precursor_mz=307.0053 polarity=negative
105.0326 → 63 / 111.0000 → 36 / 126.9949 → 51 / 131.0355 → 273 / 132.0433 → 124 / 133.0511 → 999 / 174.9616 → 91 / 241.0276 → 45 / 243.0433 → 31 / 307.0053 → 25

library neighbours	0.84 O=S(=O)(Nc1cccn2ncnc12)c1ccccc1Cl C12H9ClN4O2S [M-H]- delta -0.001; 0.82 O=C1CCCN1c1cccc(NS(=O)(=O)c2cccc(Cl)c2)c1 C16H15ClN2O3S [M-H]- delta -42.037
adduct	[M-H]-
candidate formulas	C10H10F6S2 (-0.8 ppm), C9H15ClF2O3S2 (+2.1 ppm), C14H6F2O6 (-2.2 ppm), C12H9ClN4O2S (-2.9 ppm), C10H3ClF2N8 (-3.7 ppm); 43 CHNOPSFCl formulas within 5 ppm
formula	C12H9ClN4O2S
smiles	O=S(=O)(Nc1cccn2ncnc12)c1ccc(Cl)cc1
name	4-CHLORO-N-{[1,2,4]TRIAZOLO[1,5-A]PYRIDIN-8-YL}BENZENE-1-SULFONAMIDE
instrument	Orbitrap ID-X
collision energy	NCE 60
